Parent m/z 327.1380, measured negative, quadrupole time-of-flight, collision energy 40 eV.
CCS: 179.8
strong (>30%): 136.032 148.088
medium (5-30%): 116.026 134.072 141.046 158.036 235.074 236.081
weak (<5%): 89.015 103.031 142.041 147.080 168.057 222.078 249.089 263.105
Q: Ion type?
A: [M-H]-
Q: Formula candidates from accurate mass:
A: C16H17FN6O (+1.5 ppm), C15H21F5O2 (-2.7 ppm), C19H16N6 (+5.0 ppm), C17H26Cl2N2 (-6.2 ppm); 50 CHNOPSFCl formulas within 10 ppm
Q: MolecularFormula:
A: C16H17FN6O
Q: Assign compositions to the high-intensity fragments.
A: 263.105 C14H11N6-; 158.036 C8H4N3O-; 148.088 C8H10N3-; 141.046 C9H5N2-; 136.032 C6H3FN3-; 134.072 C7H8N3-; 116.026 C6H2N3-; 103.031 C6H3N2-
Q: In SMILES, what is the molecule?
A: N#Cc1cnc(NCC2CCC(c3nc(C4CC4)n[nH]3)O2)c(F)c1
